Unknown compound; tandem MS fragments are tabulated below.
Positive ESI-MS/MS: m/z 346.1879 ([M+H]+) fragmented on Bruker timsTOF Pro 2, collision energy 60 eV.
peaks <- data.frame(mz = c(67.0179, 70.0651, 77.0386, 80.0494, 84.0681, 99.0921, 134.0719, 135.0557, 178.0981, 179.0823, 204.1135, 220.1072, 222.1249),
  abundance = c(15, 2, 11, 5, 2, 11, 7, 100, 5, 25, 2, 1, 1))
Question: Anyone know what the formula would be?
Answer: C17H23N5O3
Question: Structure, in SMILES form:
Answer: N1(Cc2ccon2)CCN(C(=O)c2n[nH]c3c2CC(C)OC3C)CC1
